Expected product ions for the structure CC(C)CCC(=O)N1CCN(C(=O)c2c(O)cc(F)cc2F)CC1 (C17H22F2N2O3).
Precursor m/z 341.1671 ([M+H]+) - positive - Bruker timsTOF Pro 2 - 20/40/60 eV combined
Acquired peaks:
below 5%	101.020 [C5H3F2+]
5-30%	341.168 [C17H23F2N2O3+]	185.165 [C10H21N2O+]	81.071 [C6H9+]
above 30% of base peak	243.094 [C11H13F2N2O2+]	157.010 [C7H3F2O2+]	87.093 [C4H11N2+]
